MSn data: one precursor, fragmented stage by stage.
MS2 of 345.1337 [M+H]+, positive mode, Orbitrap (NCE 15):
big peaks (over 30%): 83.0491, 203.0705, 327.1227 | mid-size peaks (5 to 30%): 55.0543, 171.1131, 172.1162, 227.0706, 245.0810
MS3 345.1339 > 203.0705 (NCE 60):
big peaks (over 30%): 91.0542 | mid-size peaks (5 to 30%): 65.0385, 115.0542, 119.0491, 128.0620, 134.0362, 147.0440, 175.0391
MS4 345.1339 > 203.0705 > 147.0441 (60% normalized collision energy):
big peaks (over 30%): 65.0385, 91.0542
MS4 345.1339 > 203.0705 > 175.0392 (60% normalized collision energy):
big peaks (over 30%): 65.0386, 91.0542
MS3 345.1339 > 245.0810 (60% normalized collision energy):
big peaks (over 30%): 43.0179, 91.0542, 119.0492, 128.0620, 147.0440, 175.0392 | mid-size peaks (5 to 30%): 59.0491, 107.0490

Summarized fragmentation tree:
C19H21O6+ -(C7H10O3)-> C12H11O3+ -(C3H4O)-> C9H7O2+
C19H21O6+ -(C7H10O3)-> C12H11O3+ -(C2H4)-> C10H7O3+
C19H21O6+ -(C5H8O2)-> C14H13O4+
FORMULA: C19H20O6
NP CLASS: Shikimates and Phenylpropanoids > Coumarins
NAME: Qianhucoumarin A
SMILES: CC=C(C)C(=O)OC1c2c(ccc3ccc(=O)oc23)OC(C)(C)C1O
